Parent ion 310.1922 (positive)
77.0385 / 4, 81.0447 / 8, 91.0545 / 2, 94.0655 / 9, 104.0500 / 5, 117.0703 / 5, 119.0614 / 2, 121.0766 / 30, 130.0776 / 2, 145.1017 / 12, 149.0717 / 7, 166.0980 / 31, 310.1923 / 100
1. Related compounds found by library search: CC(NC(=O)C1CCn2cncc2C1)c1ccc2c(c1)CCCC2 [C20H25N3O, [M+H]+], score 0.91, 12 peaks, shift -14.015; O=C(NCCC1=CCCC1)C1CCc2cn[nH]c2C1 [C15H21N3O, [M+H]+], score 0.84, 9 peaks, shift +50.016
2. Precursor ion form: [M+H]+
3. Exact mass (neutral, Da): 309.1841
4. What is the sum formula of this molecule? C19H23N3O
5. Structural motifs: amide; benzene ring; imidazole
6. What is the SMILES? CC1CCC(NC(=O)C2CCn3cncc3C2)c2ccccc21
7. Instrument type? Bruker timsTOF Pro 2
8. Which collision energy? 20/40/60 eV combined
9. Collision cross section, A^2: 182.3
